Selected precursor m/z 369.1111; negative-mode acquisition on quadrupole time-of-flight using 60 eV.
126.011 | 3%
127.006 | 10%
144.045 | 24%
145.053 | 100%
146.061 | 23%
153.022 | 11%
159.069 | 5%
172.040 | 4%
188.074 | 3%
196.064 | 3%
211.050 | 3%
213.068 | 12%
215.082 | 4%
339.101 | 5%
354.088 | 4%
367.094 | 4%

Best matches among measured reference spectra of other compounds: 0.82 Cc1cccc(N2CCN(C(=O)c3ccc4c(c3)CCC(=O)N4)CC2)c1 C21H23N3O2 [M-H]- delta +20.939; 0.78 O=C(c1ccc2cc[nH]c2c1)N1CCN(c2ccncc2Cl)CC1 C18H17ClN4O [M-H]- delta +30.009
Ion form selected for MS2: [M-H]-
Formula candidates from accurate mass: C19H19ClN4O2 (-3.5 ppm), C15H28FO3PS2 (-4.8 ppm), C13H23FN2O7S (-7.1 ppm); 123 CHNOPSFCl formulas within 10 ppm
From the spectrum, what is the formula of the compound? C19H19ClN4O2
Top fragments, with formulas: 339.101 C18H16ClN4O-, 153.022 C7H6ClN2-, 146.061 C9H8NO-, 144.045 C9H6NO-, 127.006 C5H4ClN2-
Functional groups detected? amide, lactam, benzene ring, pyridine, piperazine, aryl chloride
Canonical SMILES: O=C1CCc2cc(C(=O)N3CCN(c4ccc(Cl)cn4)CC3)ccc2N1
